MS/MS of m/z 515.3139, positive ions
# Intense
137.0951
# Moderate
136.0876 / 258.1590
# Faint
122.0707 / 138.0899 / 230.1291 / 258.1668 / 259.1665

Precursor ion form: [2M+H]+. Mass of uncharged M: 257.1528. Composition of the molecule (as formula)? C15H19N3O. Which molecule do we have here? 3-[(2-ethylphenoxy)methyl]-5H,6H,7H,8H-[1,2,4]triazolo[4,3-a]pyridine. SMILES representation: c1(CC)ccccc1OCc1nnc2n1CCCC2. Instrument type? Bruker timsTOF Pro 2. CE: 60 eV. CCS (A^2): 232.4.
